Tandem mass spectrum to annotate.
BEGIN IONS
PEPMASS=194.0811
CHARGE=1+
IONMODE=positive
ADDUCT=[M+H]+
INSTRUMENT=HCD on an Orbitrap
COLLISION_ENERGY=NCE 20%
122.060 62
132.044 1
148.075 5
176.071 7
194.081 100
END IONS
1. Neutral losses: H2O (water) to 176.071; CH2O2 (formic acid (or H2O + CO)) to 148.075
2. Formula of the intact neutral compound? C10H11NO3
3. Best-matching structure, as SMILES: O=C(O)C1CC(O)(c2cccnc2)C1
